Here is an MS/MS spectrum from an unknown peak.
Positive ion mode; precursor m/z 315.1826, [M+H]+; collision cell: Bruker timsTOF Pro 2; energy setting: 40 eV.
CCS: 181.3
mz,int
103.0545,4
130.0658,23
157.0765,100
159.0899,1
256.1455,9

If [M+H]+ is correct, the neutral compound is 315.1826 - 1.0073 = 314.1753 Da.
Even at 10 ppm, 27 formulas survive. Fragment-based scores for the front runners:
C8H24FN8O2P +3.0 ppm, 97%
C17H22N4O2 +3.3 ppm, 100%
C22H22N2 -9.5 ppm, 93%
Best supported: C17H22N4O2, mass error +3.3 ppm, RDBE 9.
Subformula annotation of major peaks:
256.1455 C15H18N3O+, loss of C2H5NO
157.0765 C10H9N2+, loss of C7H14N2O2
130.0658 C9H8N+, loss of C8H15N3O2
103.0545 C8H7+, loss of C9H16N4O2
Substructures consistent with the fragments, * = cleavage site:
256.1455 *C1(O)CCCN(Cc2ccc(-n3ccnc3)cc2)C1
157.0765 *Cc1ccc(-n2ccnc2)cc1
Assigned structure NC(=O)CC1(O)CCCN(Cc2ccc(-n3ccnc3)cc2)C1; molecular formula C17H22N4O2.
